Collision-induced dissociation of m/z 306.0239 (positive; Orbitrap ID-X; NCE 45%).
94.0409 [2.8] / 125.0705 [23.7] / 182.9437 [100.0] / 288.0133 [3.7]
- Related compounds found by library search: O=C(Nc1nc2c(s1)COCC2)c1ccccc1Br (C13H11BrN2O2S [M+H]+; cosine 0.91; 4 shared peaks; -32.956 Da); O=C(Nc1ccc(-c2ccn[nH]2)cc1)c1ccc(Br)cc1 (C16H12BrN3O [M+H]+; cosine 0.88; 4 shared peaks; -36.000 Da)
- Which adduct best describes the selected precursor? [M+H]+
- MolecularFormula: C13H12BrN3O
- Structure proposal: Cc1cc(C)nc(NC(=O)c2ccccc2Br)n1
